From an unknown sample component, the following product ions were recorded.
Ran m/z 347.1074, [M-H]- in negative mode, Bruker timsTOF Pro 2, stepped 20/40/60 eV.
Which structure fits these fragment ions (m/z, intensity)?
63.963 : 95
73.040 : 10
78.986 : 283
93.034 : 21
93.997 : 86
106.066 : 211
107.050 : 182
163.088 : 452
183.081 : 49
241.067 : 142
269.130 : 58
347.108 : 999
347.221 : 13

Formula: C17H20N2O4S
Smiles: Cc1ccccc1Oc1ccccc1CNC(=O)CNS(C)(=O)=O
Name: 2-methanesulfonamido-N-{[2-(2-methylphenoxy)phenyl]methyl}acetamide
